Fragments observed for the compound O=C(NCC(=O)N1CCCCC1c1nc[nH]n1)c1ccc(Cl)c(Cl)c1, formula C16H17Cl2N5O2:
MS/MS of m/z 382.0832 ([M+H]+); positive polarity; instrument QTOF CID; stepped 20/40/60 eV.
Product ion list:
153.114 100 C7H13N4+
172.957 61 C7H3Cl2O+
84.081 39 C5H10N+
144.961 11 C6H3Cl2+
382.084 9 C16H18Cl2N5O2+
70.040 4 C2H4N3+
229.978 4 C9H6Cl2NO2+
201.983 4 C8H6Cl2NO+
136.087 3 C7H10N3+
CCS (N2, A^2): 190.0
